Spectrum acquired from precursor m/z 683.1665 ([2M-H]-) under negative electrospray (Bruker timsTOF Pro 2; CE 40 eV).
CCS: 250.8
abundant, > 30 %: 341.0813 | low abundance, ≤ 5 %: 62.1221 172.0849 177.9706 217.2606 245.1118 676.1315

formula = C17H15ClN4O2
groups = amide; phenol; benzene ring; aryl chloride
smiles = CC(NC(=O)c1ccc(O)c(Cl)c1)c1cn(-c2ccccc2)nn1
name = 3-chloro-4-hydroxy-N-[1-(1-phenyl-1H-1,2,3-triazol-4-yl)ethyl]benzamide
